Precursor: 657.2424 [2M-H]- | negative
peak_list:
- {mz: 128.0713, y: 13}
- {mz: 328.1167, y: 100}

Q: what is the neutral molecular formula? C16H18F3NO3
Formula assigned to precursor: C32H35F6N2O6-
Can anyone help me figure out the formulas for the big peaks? 328.1167 C16H17F3NO3-, 128.0713 C6H10NO2-
Count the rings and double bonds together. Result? 7
Inferred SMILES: O=C(CCc1ccccc1C(F)(F)F)NC1CCC(C(=O)O)C1
Instrument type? Bruker timsTOF Pro 2
CE: stepped 20/40/60 eV
CCS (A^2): 242.0
